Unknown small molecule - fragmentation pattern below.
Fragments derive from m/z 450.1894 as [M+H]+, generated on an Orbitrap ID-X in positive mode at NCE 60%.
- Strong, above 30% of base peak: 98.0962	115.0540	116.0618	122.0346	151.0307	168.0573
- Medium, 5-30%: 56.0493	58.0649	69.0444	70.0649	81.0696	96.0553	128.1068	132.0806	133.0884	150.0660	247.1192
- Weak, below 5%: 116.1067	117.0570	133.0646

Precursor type [M+H]+; M(neutral) = 450.1894 - 1.0073 = 449.1821 Da.
Elemental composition C21H28ClN5O4 (-1.9 ppm, RDBE 10), picked from 86 formulas within 5 ppm.
Reading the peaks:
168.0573 C9H11ClN+, loss of C12H18N4O4
151.0307 C9H8Cl+, loss of C12H21N5O4
128.1068 C7H14NO+, loss of C14H15ClN4O3
122.0346 C5H4N3O+, loss of C16H25ClN2O3
116.0618 C9H8+, loss of C12H21ClN5O4
115.0540 C9H7+, loss of C12H22ClN5O4
98.0962 C6H12N+, loss of C15H17ClN4O4
Each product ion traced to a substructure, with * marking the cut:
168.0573 *NCC(*)(C)c1cccc(Cl)c1
151.0307 *CC(*)(C)c1cccc(Cl)c1
Match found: C21H28ClN5O4 / CC1CN(C(=O)Cn2cc(NC(=O)NCC(C)(O)c3cccc(Cl)c3)cn2)CC(C)O1
